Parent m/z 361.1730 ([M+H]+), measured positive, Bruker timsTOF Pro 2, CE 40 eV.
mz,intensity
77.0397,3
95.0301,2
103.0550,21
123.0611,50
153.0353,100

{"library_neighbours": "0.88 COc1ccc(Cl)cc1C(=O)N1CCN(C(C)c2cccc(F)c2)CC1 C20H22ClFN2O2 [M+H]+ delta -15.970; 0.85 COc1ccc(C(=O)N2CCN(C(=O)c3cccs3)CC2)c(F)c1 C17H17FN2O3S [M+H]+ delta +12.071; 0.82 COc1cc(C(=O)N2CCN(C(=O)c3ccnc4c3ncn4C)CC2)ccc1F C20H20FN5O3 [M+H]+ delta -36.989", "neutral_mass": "360.1649", "formula": "C20H22F2N2O2", "precursor_ion": "C20H23F2N2O2+", "groups": "amide; methoxy; tertiary amine; benzene ring; piperazine; aryl fluoride", "smiles": "c1(C(C)N2CCN(C(=O)c3cc(F)ccc3OC)CC2)cccc(F)c1"}
